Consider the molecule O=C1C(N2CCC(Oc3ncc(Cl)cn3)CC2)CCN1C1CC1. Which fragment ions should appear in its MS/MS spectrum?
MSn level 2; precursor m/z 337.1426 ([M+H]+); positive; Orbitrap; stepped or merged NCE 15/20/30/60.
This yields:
55.0540 (4)(C4H7+) 56.0492 (2)(C3H6N+)
68.0491 (3)(C4H6N+) 70.0648 (11)(C4H8N+)
82.0648 (2)(C5H8N+) 83.0726 (3)(C5H9N+)
84.0804 (3)(C5H10N+) 96.0804 (30)(C6H10N+)
98.0961 (2)(C6H12N+) 110.0961 (18)(C7H12N+)
112.1118 (3)(C7H14N+) 125.1070 (18)(C7H13N2+)
153.1021 (11)(C8H13N2O+) 207.1493 (100)(C12H19N2O+)
337.1434 (14)(C16H22ClN4O2+)
